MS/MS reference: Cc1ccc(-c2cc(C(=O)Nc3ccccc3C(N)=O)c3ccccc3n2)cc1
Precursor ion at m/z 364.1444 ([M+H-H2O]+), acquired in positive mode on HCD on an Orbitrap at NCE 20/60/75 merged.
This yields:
w (up to 5%): 363.136
m (5 to 30%): 204.081 / 218.097 / 245.107 / 272.082
s (over 30%): 219.104 / 364.144
